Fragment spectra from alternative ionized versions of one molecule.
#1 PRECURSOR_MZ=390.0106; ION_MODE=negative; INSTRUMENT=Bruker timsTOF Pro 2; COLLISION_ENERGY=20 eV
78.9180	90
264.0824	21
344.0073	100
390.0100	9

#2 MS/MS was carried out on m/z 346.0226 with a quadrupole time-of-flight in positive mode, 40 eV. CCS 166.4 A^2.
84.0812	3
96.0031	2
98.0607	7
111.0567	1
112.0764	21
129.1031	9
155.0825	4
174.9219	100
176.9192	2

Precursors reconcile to 345.0124 from 390.0106 as [M+HCOO]-, 345.0153 from 346.0226 as [M+H]+.
{"formula": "C12H16BrN3O2S", "fragments": "from the [M+HCOO]- precursor, 344.0073 C12H15BrN3O2S-; 264.0824 C12H14N3O2S-; 78.9180 Br-", "smiles": "CN1CC(NC(=O)NCc2ccsc2Br)CCC1=O", "name": "3-[(2-bromothiophen-3-yl)methyl]-1-(1-methyl-6-oxopiperidin-3-yl)urea"}
